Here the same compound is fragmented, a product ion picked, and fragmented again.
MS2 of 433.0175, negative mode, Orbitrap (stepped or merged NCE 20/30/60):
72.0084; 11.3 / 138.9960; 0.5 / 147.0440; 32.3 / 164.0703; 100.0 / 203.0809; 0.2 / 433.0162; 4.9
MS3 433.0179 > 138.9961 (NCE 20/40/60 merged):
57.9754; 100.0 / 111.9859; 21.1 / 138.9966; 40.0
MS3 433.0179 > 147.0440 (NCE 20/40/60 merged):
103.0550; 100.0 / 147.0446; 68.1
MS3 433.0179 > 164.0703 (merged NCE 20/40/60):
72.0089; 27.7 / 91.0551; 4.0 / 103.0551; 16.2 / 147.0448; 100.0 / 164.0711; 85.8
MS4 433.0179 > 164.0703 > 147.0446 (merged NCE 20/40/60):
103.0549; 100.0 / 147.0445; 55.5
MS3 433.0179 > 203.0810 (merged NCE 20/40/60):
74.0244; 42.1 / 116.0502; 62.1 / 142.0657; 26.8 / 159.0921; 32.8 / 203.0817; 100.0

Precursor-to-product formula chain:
C20H15Cl2N2O3S- -(C11H8Cl2N2OS)-> C9H7O2-
Question: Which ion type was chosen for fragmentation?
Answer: [M-H]-
Question: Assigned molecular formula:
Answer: C20H16Cl2N2O3S
Question: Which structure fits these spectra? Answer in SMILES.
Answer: O=C(Cc1csc(-c2c(Cl)cccc2Cl)n1)NC(Cc1ccccc1)C(=O)O
